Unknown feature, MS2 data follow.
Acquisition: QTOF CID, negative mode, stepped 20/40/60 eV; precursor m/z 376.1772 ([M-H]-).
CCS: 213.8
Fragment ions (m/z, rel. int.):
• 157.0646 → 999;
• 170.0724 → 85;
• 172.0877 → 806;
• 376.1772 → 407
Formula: C21H23N5O2. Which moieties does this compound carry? amide, benzene ring. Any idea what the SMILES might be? CC(=O)N(C)Cc1cccc(NC(=O)Cc2nnc(-c3ccccc3)n2C)c1. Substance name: N-methyl-N-({3-[2-(4-methyl-5-phenyl-4H-1,2,4-triazol-3-yl)acetamido]phenyl}methyl)acetamide.
